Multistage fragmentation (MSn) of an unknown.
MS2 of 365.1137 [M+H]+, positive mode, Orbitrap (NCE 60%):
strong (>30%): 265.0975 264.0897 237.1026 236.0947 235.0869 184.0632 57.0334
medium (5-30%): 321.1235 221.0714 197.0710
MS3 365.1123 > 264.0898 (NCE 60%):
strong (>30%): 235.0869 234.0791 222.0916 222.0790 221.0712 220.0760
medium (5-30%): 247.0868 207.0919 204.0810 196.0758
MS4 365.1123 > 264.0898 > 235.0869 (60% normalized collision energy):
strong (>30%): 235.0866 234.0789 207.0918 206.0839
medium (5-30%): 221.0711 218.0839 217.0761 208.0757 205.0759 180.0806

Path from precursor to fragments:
C20H17N2O5+ -(C4H5O3)-> C16H12N2O2+ -(CHO)-> C15H11N2O+
1. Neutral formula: C20H16N2O5
2. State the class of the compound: Alkaloids and derivatives > Camptothecins
3. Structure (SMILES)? CCC1(O)C(=O)OCc2c1cc1n(c2=O)Cc2cc3c(O)cccc3nc2-1
4. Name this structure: 10-Hydroxycamptothecin
